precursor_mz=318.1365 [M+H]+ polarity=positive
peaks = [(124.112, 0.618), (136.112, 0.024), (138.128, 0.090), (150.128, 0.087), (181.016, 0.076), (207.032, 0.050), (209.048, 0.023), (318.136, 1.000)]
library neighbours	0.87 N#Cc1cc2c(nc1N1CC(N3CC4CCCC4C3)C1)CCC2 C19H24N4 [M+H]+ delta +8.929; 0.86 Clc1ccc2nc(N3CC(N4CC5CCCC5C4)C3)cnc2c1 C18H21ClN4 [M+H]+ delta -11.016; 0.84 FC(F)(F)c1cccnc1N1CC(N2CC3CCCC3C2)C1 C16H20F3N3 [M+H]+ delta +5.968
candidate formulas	C17H20ClN3O (-0.8 ppm), C9H22Cl2FN7 (-1.7 ppm), C12H17F2N5O3 (-2.3 ppm), C12H20ClF4N3 (+3.3 ppm); 18 CHNOPSFCl formulas within 5 ppm
formula	C17H20ClN3O
fragments	207.032 C10H8ClN2O+; 181.016 C8H6ClN2O+; 150.128 C10H16N+; 138.128 C9H16N+; 124.112 C8H14N+
smiles	Clc1ccc2oc(N3CC(N4CC5CCCC5C4)C3)nc2c1
instrument	Orbitrap ID-X
collision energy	NCE 20
